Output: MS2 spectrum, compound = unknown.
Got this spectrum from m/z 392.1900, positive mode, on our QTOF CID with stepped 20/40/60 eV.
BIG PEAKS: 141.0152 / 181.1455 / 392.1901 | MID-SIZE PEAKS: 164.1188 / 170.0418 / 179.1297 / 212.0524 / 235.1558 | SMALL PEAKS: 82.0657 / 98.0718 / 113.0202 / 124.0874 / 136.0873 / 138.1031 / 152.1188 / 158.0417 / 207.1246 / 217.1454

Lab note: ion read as [M+H]+, so M = 392.1900 - 1.0073 = 391.1827 Da.
Taking C19H23F2N5O2 from the 79 candidates at 10 ppm (+1.9 ppm error, RDBE 10).
Assigned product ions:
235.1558 C12H19N4O+, loss of C7H5F2NO
212.0524 C10H8F2NO2+, loss of C9H16N4
170.0418 C8H6F2NO+, loss of C11H18N4O
164.1188 C9H14N3+, loss of C10H10F2N2O2
141.0152 C7H3F2O+, loss of C12H21N5O
113.0202 C6H3F2+, loss of C13H21N5O2
The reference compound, C1(c2n[nH]c(CC)n2)CCN(C(=O)CCNC(=O)c2ccc(F)cc2F)CC1, has the formula C19H23F2N5O2.
